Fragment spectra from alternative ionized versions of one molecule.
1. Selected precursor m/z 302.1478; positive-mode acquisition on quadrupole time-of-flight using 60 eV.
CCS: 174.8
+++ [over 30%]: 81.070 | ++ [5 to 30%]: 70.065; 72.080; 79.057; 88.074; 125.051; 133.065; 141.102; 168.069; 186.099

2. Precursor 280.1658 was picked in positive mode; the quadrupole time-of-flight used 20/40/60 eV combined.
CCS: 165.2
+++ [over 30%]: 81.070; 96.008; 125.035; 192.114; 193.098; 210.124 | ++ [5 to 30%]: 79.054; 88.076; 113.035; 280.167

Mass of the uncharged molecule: 279.1586 from 302.1478 as [M+Na]+; 279.1585 from 280.1658 as [M+H]+.
- Elemental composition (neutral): C14H21N3O3
- Key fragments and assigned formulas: from the [M+H]+ precursor, 210.124 C10H16N3O2+, 193.098 C10H13N2O2+, 192.114 C10H14N3O+, 96.008 C4H2NO2+, 81.070 C6H9+
- Elucidated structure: CCCC(=O)NC1(CNC(=O)c2ccon2)CCCC1
